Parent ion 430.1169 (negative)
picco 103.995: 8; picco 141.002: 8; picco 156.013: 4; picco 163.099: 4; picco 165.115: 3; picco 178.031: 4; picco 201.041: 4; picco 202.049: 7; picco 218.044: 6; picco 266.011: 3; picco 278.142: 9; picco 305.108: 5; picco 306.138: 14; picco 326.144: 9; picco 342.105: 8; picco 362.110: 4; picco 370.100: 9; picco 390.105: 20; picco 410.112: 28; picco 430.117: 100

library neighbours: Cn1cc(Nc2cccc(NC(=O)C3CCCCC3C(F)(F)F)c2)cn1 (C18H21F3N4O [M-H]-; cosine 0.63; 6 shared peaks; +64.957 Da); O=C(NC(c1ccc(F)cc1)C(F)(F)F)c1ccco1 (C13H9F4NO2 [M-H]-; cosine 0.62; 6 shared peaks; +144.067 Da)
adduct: [M-H]-
formula: C17H20F3N5O3S
neutral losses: FH (hydrogen fluoride) to 410.112
smiles: Cc1nc(C2CCCN(S(=O)(=O)c3ccc(C(=O)NCC(F)(F)F)cc3)C2)n[nH]1
instrument: Bruker timsTOF Pro 2
collision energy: stepped 20/40/60 eV
ccs: 185.1
